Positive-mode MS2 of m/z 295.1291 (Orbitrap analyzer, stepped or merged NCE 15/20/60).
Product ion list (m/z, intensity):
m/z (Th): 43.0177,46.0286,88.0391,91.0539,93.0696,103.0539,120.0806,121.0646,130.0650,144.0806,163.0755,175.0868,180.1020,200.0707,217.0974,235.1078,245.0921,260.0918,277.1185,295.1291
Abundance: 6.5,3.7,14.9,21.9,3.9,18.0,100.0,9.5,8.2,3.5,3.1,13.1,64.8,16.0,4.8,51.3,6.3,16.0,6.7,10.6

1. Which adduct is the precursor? [M+H]+
2. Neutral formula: C14H18N2O5
3. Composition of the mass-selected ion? C14H19N2O5+
4. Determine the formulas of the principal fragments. 260.0918 C14H14NO4+, 235.1078 C12H15N2O3+, 200.0707 C12H10NO2+, 180.1020 C10H14NO2+, 120.0806 C8H10N+, 103.0539 C8H7+, 91.0539 C7H7+, 88.0391 C3H6NO2+
5. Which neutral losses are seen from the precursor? C2H4O2 (acetic acid) to 235.1078
6. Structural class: Carboxylic acids and derivatives / Amino acids, peptides, and analogues
7. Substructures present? carboxylic acid; ester; amide; methoxy; primary amine; benzene ring
8. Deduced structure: COC(=O)C(Cc1ccccc1)NC(=O)C(N)CC(=O)O
9. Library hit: aspartame
